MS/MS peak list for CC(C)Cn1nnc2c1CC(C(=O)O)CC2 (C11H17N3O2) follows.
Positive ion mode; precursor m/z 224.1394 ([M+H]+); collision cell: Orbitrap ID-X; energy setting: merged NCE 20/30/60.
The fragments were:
41.0384	4
57.0697	8
65.0382	2
67.0539	45
94.0649	13
95.0488	5
95.0726	3
122.0710	5
168.0766	86
224.1390	100
